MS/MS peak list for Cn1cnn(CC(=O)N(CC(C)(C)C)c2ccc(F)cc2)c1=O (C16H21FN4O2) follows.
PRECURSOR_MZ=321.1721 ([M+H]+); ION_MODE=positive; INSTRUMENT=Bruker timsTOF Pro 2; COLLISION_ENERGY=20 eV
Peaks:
strong (>30%): 321.172 [C16H22FN4O2+] 140.046 [C5H6N3O2+] 112.051 [C4H6N3O+]
medium (5-30%): 251.095 [C11H12FN4O2+] 194.134 [C12H17FN+]
weak (<5%): 233.083 [C11H10FN4O+] 182.135 [C11H17FN+]
CCS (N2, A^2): 172.9
